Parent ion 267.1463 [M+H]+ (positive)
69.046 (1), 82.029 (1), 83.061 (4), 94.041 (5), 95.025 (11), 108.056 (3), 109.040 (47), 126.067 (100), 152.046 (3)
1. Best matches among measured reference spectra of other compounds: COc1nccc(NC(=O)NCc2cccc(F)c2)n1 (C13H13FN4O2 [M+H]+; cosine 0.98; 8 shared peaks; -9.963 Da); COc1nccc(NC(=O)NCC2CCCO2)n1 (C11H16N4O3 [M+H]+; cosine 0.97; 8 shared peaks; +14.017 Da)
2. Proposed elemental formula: C12H18N4O3
3. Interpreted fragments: 126.067 C5H8N3O+, 109.040 C5H5N2O+, 95.025 C4H3N2O+, 94.041 C4H4N3+, 83.061 C4H7N2+
4. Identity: 3-(2-methoxypyrimidin-4-yl)-1-[(oxan-4-yl)methyl]urea
5. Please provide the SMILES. c1(OC)nccc(NC(=O)NCC2CCOCC2)n1
6. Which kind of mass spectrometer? Bruker timsTOF Pro 2
7. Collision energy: 40 eV
